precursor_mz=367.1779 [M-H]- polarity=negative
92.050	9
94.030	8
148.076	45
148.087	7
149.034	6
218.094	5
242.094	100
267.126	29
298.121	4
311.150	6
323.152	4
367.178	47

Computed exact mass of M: 368.1848
Top-ranked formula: C20H24N4O3
Key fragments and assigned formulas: 267.126 C15H15N4O-; 148.076 C9H10NO-; 92.050 C6H6N-
Write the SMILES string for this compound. CCC(=O)Nc1cccc(C(=O)NCc2cccc(N3CCOCC3)n2)c1
Instrument: Bruker timsTOF Pro 2
Energy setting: 40 eV
CCS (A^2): 192.5
